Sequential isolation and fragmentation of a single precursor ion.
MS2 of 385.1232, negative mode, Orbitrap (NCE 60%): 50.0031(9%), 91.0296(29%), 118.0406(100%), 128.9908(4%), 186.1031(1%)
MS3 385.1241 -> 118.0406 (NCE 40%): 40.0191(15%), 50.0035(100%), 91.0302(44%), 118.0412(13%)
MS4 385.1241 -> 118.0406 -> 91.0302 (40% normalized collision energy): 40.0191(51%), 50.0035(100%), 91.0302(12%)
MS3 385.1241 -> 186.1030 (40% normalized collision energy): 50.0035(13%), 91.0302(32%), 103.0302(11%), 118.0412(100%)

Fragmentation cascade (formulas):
C20H19ClFN4O- -(C14H15ClFNO)-> C6H4N3- -(CHN)-> C5H3N2-
C20H19ClFN4O- -(C9H7ClFNO)-> C11H12N3-
1. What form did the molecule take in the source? [M-H]-
2. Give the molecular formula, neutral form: C20H20ClFN4O
3. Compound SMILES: CC(NC(=O)C1CCN(c2ccc(C#N)cn2)CC1)c1ccc(Cl)c(F)c1
